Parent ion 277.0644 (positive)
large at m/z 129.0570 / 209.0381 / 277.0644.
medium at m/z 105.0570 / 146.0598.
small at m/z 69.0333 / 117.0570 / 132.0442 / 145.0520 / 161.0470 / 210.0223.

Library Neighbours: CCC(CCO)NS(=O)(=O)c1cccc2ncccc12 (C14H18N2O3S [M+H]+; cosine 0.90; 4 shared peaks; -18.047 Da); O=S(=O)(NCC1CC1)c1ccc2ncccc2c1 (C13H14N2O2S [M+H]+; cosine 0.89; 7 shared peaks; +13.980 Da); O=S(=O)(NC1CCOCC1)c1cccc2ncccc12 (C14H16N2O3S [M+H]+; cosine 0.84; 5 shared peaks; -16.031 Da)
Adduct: [M+H]+
Formula: C13H12N2O3S
Fragments: 209.0381 C9H9N2O2S+; 129.0570 C9H7N+
Smiles: O=C(NS(=O)(=O)c1cccc2ncccc12)C1CC1
Instrument: Orbitrap ID-X
Collision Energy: stepped or merged NCE 20/30/60
